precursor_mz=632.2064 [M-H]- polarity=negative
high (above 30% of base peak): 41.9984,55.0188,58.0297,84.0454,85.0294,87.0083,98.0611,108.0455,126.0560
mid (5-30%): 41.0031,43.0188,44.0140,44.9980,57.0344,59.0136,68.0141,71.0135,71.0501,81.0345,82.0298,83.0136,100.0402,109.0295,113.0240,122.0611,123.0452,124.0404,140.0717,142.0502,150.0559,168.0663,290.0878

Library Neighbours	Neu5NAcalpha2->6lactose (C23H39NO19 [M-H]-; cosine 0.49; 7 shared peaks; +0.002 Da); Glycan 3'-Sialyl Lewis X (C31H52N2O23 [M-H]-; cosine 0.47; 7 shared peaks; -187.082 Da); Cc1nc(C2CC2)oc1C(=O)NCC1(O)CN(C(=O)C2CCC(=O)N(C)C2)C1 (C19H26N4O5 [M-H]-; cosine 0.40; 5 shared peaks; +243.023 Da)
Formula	C23H39NO19
Precursor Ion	C23H38NO19-
Fragments	126.0560 C6H8NO2-, 108.0455 C6H6NO-, 98.0611 C5H8NO-, 87.0083 C3H3O3-, 85.0294 C4H5O2-, 58.0297 C2H4NO-, 55.0188 C3H3O-, 41.9984 CNO-
Diagnostic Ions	41.9984 = cyanate
Name	3'-Sialyllactose
Smiles	CC(=O)NC1C(O)CC(OC2C(O)C(CO)OC(OC(C(O)CO)C(O)C(O)C=O)C2O)(C(=O)O)OC1C(O)C(O)CO
Instrument	Orbitrap ID-X, MSn scans merged into one pseudo-MS2
Collision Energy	stepped or merged NCE 20/40/45/60
